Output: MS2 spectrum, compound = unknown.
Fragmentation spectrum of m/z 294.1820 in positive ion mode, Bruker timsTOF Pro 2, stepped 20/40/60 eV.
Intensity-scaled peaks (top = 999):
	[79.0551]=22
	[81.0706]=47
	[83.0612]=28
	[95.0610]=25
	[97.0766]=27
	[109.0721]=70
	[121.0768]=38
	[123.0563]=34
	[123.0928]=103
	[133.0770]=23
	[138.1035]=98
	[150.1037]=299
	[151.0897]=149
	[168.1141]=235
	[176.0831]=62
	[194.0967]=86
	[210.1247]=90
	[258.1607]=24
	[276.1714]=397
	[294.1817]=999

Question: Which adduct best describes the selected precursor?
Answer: [M+H]+
Question: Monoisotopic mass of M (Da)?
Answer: 293.1739
Question: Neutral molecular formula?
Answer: C15H23N3O3
Question: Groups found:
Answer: amide; alcohol; imidazole
Question: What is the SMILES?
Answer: Cn1ccnc1C1OCCC1NC(=O)CC1(O)CCCC1
